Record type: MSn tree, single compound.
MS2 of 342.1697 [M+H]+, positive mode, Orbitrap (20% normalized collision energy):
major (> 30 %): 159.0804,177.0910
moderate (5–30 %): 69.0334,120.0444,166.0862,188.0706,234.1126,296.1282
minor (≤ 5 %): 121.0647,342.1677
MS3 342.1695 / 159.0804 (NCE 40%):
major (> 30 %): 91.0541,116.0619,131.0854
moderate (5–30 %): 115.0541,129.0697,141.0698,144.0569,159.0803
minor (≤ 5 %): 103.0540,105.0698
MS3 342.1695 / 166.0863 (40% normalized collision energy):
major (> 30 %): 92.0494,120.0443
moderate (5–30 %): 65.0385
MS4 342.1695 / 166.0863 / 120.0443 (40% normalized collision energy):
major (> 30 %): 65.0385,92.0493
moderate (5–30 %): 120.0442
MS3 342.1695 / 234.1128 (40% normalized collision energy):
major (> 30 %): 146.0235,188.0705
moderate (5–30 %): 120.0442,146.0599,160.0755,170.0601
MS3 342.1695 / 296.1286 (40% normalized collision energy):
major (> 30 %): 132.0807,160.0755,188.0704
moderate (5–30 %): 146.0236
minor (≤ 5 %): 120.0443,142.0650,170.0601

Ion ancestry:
C20H24NO4+, minus C9H13NO3 gives C11H11O+
C20H24NO4+, minus C11H12O2 gives C9H12NO2+, minus C2H6O gives C7H6NO+
C20H24NO4+, minus C7H8O gives C13H16NO3+
C20H24NO4+, minus C2H6O gives C18H18NO3+
formula: C20H23NO4
smiles: CCOC(=O)c1ccccc1NC(=O)CCCOc1ccccc1C
